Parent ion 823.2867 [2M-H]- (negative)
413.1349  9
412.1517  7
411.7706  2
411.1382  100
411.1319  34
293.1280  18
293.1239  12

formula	C22H24N2O4S
fragments	411.1382 C22H23N2O4S-
instrument	Bruker timsTOF Pro 2
collision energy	40 eV
ccs	265.8
